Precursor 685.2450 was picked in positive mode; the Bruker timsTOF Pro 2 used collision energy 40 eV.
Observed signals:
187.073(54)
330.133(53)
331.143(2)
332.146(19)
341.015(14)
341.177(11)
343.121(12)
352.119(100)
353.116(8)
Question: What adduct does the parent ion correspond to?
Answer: [2M+H]+
Question: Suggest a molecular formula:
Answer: C16H17F3N2O3
Question: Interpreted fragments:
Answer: 187.073 C10H10F3+
Question: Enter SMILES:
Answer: C(C(=O)NC(C)(C)c1cccc(C(F)(F)F)c1)C1CC(=O)NC1=O
